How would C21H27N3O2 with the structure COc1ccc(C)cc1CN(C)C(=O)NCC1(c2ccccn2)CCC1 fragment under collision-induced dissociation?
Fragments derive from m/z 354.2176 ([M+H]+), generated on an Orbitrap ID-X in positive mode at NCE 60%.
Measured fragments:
118.065 999 [C8H8N+] | 146.096 922 [C10H12N+] | 135.080 788 [C9H11O+] | 105.069 563 [C8H9+] | 161.071 428 [C9H9N2O+] | 117.057 411 [C8H7N+]
189.102 252 [C11H13N2O+] | 131.073 244 [C9H9N+]
